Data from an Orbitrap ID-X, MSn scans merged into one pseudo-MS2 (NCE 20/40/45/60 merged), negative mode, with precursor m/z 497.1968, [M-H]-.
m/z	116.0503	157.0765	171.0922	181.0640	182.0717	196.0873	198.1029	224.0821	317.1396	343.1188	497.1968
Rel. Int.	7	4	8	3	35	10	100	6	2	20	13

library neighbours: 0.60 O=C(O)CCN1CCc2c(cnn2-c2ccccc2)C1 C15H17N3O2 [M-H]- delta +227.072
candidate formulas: C19H37Cl2N6O3P (-0.2 ppm), C19H36ClF4N2O4P (+0.7 ppm), C18H37F3N2O6S2 (-0.9 ppm), C32H26N4O2 (-3.0 ppm); 165 CHNOPSFCl formulas within 5 ppm
formula: C32H26N4O2
rdbe: 22
class: Anilides
groups: amide, benzene ring, imidazole
name: Conivaptan
smiles: Cc1nc2c([nH]1)CCN(C(=O)c1ccc(NC(=O)c3ccccc3-c3ccccc3)cc1)c1ccccc1-2
